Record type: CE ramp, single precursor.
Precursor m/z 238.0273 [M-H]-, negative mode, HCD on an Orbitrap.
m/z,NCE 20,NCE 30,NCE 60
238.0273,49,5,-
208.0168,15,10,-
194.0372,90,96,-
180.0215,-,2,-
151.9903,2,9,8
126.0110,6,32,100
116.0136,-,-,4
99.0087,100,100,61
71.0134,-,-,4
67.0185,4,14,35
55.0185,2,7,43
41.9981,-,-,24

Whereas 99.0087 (C4H3O3-) is the most intense fragment under gentle conditions, 126.0110 (C6H5ClN-) prevails under harsh ones.
Formula: C11H10ClNO3
Name: 1-(4-chlorophenyl)-5-oxopyrrolidine-3-carboxylic acid
Smiles: Clc1ccc(N2CC(C(=O)O)CC2=O)cc1
